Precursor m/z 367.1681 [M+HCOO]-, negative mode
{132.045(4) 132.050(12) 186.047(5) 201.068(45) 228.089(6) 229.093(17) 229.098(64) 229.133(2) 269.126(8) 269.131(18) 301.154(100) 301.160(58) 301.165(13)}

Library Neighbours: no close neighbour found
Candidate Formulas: C10H23FN8OS (-0.2 ppm), C17H23FN2O3 (+1.9 ppm), C12H24ClFN6O (+4.6 ppm), C12H26N4O4S (+7.5 ppm); 27 CHNOPSFCl formulas within 10 ppm
Formula: C17H23FN2O3
Precursor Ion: C18H24FN2O5-
Fragments: 301.154 C17H21N2O3-; 229.098 C13H13N2O2-; 132.045 C8H6NO-
Smiles: COC1(C)CC(NC(=O)c2ccc(F)c(NC(C)=O)c2)C1(C)C
Instrument: Bruker timsTOF Pro 2
Collision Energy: 40 eV
Ccs: 188.9
